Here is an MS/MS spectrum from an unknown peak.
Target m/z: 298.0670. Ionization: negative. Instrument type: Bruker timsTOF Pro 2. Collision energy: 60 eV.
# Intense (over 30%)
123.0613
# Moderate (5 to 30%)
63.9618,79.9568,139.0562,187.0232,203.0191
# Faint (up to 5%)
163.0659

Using [M-H]-, the arithmetic 298.0670 + 1.0073 gives 299.0743 Da for M.
Elemental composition C12H14FN3O3S (+1.0 ppm, RDBE 7), picked from 49 formulas within 10 ppm.
Here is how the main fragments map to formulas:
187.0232 C8H8FO2S-, loss of C4H5N3O
123.0613 C8H8F-, loss of C4H5N3O3S
79.9568 O3S-, loss of C12H13FN3
63.9618 O2S-, loss of C12H13FN3O
Cleavage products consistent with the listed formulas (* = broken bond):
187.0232 *S(=O)(=O)c1cc(C)c(F)c(C)c1
123.0613 *c1cc(C)c(F)c(C)c1
The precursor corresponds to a C12H14FN3O3S species with structure CCc1nonc1NS(=O)(=O)c1cc(C)c(F)c(C)c1.
